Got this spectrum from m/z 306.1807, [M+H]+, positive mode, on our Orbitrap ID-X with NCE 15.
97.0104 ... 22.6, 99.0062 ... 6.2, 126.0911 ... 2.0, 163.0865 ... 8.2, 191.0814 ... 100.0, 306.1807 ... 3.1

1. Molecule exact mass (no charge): 305.1739
2. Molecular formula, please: C16H23N3O3
3. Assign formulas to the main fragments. 191.0814 C10H11N2O2+, 163.0865 C9H11N2O+
4. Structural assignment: c1(=O)cc2c(nn1C(C)C(=O)NCC1CCOCC1)CCC2
